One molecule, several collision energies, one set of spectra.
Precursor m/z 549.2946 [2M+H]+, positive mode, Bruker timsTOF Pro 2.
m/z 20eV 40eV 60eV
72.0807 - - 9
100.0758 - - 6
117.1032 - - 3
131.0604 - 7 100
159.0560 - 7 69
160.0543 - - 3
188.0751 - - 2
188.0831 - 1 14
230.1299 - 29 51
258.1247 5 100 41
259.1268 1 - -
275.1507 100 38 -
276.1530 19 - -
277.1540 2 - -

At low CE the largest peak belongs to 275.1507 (C14H19N4O2+); by high CE, 131.0604 (C8H7N2+) is largest.
Fragments: 275.1507 C14H19N4O2+, 258.1247 C14H16N3O2+, 230.1299 C13H16N3O+, 188.0831 C10H10N3O+, 159.0560 C9H7N2O+, 131.0604 C8H7N2+
Formula: C14H18N4O2
Smiles: C(C)(C)(CNC(=O)Cc1c[nH]c2ncccc12)C(N)=O
